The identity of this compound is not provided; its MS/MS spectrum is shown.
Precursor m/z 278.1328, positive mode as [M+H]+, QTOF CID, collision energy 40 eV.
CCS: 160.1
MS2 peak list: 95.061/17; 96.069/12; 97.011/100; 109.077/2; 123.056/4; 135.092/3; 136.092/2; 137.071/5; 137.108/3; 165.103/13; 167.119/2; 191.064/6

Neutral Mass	277.1249
Precursor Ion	C14H20N3OS+
Fragments	165.103 C9H13N2O+; 137.071 C7H9N2O+; 97.011 C5H5S+; 96.069 C5H8N2+; 95.061 C5H7N2+
Formula	C14H19N3OS
Rdbe	7
Groups	secondary amine; thiophene; imidazole
Smiles	Cn1ccnc1C1OCCCC1NCc1ccsc1
Name	(2S,3S)-2-(1-methyl-1H-imidazol-2-yl)-N-[(thiophen-3-yl)methyl]oxan-3-amine
